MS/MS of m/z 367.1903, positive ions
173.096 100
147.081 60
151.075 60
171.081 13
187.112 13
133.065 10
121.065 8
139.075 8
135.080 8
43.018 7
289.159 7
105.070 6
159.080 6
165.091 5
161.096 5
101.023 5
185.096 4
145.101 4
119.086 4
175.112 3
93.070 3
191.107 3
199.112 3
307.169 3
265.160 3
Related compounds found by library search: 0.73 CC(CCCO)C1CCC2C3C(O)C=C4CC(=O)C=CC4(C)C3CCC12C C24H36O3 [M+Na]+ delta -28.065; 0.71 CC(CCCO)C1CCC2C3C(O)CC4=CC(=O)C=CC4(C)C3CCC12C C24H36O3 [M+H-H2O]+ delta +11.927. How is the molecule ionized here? [M+H]+. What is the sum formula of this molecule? C23H26O4. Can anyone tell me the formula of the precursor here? C23H27O4+. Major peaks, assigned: 187.112 C13H15O+; 173.096 C12H13O+; 171.081 C12H11O+; 151.075 C9H11O2+; 147.081 C10H11O+. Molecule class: Steroids and steroid derivatives / Pregnane steroids. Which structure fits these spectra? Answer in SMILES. CC(=O)OCC(=O)C1=CCC2C3CCC4=CC(=O)C=CC4(C)C3=CCC12C. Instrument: Orbitrap ID-X. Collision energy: NCE 30.
